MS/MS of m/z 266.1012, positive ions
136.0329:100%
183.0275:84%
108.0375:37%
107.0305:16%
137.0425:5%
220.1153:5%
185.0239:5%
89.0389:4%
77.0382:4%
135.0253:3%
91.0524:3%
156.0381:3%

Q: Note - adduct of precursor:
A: [M+H-NH3]+
Q: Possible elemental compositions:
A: C14H19FN2OS (+0.9 ppm), C13H21ClF2O2 (+2.3 ppm), C15H20FO2P (+7.0 ppm); 24 CHNOPSFCl formulas within 10 ppm
Q: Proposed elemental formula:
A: C14H19FN2OS
Q: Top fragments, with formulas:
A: 183.0275 C9H8FOS+; 136.0329 C8H5FO+; 108.0375 C7H5F+
Q: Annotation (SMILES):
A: CSCc1cc(C(=O)N2CCCC(N)C2)ccc1F
Q: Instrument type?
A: Bruker timsTOF Pro 2
Q: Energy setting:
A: 40 eV
Q: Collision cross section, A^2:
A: 158.2
